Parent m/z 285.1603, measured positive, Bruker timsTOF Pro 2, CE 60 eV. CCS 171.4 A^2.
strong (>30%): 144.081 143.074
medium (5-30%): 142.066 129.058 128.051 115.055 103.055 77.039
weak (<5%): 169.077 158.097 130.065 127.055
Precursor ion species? [M+H]+. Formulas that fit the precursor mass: C17H20N2O2 (+1.9 ppm), C14H21FN2O3 (-2.1 ppm), C9H25ClN6S (-6.9 ppm); 23 CHNOPSFCl formulas within 10 ppm. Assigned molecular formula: C17H20N2O2. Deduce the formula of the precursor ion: C17H21N2O2+. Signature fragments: 77.039 = phenyl. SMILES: Cc1cc(C(=O)N2CCC(C)(O)CC2)c2ccccc2n1.
